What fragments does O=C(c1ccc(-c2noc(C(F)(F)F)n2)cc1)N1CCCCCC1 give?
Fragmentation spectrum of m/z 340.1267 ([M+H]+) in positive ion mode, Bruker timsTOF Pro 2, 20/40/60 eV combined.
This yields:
big peaks [above 30% of base peak]: m/z 241.0229 [C10H4F3N2O2+],340.1277 [C16H17F3N3O2+]
mid-size peaks [5-30%]: m/z 90.0344 [C6H4N+],116.0379,144.0327
small peaks [below 5%]: m/z 68.9950 [CF3+],75.0234 [C6H3+],135.0362,163.0310,165.0262 [C8H3F2N2+],193.0217,213.0273 [C9H4F3N2O+]
CCS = 179.7
